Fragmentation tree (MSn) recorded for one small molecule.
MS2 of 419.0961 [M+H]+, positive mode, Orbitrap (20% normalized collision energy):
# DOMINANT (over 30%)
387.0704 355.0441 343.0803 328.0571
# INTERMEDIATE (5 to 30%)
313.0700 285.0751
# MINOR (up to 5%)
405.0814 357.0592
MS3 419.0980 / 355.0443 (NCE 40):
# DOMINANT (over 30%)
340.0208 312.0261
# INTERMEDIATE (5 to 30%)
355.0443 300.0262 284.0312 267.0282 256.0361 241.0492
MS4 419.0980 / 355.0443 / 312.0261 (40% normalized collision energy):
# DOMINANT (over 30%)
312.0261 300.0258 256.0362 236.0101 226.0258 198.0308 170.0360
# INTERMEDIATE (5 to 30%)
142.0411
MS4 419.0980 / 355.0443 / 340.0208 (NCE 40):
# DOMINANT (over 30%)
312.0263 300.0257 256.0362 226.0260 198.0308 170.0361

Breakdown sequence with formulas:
C20H19O10+, minus C2H8O2 gives C18H11O8+, minus C2H3O gives C16H8O7+
C20H19O10+, minus C2H8O2 gives C18H11O8+, minus CH3 gives C17H8O8+
{"formula": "C20H18O10", "class": "Hydrolyzable tannins", "smiles": "COC(=O)c1cc(OC)c2c(c1-c1c(C(=O)OC)cc(OC)c3c1OCO3)OCO2", "name": "Bifendate"}
